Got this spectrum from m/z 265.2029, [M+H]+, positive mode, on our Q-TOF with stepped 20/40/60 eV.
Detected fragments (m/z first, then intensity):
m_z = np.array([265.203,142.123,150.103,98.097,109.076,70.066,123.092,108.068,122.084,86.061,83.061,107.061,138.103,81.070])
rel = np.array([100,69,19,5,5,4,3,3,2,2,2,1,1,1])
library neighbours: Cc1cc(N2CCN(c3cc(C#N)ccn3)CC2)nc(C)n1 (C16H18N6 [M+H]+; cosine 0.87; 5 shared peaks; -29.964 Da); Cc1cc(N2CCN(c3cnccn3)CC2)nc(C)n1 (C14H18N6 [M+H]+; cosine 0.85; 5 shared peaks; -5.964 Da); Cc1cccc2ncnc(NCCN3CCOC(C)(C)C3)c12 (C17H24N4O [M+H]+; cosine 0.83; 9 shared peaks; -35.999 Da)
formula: C14H24N4O
fragments: 150.103 C8H12N3+, 142.123 C8H16NO+, 109.076 C6H9N2+, 98.097 C6H12N+, 70.066 C4H8N+
groups: tertiary amine; morpholine; pyrimidine
smiles: Cc1cc(NCCN2CCOC(C)(C)C2)nc(C)n1
